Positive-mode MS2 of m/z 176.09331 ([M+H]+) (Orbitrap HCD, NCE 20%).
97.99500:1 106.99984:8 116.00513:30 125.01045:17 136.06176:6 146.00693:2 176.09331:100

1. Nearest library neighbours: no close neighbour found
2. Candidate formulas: C8H9N5 (+1.4 ppm)
3. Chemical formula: C8H9N5
4. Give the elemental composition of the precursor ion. C8H10N5+
5. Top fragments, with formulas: 136.06176 C5H6N5+
6. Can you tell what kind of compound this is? Imidazopyrimidines / Purines and purine derivatives
7. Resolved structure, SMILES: CC=Cn1cnc2c(N)ncnc21
8. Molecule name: (Z)-9-Propenyladenine
